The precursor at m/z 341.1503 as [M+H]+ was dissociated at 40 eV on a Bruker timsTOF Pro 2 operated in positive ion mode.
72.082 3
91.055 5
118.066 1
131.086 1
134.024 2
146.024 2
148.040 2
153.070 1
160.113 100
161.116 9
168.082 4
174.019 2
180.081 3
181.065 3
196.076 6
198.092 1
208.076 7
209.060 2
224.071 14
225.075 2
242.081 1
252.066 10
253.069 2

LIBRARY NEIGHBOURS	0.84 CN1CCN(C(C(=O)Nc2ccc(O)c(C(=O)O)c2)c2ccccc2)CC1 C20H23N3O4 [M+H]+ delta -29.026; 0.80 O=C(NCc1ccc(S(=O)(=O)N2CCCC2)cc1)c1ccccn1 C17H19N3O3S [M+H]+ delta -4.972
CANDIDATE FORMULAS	C19H20N2O4 (+2.1 ppm), C14H21ClN6O2 (+4.6 ppm), C14H26FO6P (-6.1 ppm), C18H23F2O2P (+7.8 ppm); 61 CHNOPSFCl formulas within 10 ppm
FORMULA	C19H20N2O4
FRAGMENTS	252.066 C15H10NO3+; 224.071 C14H10NO2+; 160.113 C11H14N+
DIAGNOSTIC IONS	91.055 = benzyl/tropylium
SMILES	O=C(O)c1cc(NC(=O)C(c2ccccc2)N2CCCC2)ccc1O
